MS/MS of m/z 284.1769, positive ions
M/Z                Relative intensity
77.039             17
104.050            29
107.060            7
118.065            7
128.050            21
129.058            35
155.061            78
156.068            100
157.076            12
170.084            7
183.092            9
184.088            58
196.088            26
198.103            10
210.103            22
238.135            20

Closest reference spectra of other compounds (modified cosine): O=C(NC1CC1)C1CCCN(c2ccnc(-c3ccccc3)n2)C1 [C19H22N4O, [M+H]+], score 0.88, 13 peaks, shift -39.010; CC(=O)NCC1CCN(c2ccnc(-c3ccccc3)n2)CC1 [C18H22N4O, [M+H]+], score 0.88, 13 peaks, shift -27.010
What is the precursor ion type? [M+H]+
Q: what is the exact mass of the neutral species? 283.1685
Candidate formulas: C14H22FN3O2 (+0.1 ppm), C7H22FN9S (-2.4 ppm), C17H21N3O (+4.1 ppm), C7H19F2N9O (+5.5 ppm); 14 CHNOPSFCl formulas within 10 ppm
Chemical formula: C17H21N3O
Can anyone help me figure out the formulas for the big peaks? 210.103 C13H12N3+, 196.088 C12H10N3+, 184.088 C11H10N3+, 156.068 C10H8N2+, 155.061 C10H7N2+
Annotation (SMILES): COCC1CCN(c2ccnc(-c3ccccc3)n2)CC1
Which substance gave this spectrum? 4-[4-(methoxymethyl)piperidin-1-yl]-2-phenylpyrimidine
Instrument: Bruker timsTOF Pro 2
Energy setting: 60 eV
